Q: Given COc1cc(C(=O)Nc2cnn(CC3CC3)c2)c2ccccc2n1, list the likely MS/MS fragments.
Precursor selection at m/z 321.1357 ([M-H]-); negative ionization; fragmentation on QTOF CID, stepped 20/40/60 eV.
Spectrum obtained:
107.013	21
108.022	80	C4H2N3O-
135.056	28	C7H7N2O-
143.038	413
158.062	537	C10H8NO-
162.068	136	C8H8N3O-
321.137	999	C18H17N4O2-
CCS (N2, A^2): 186.6
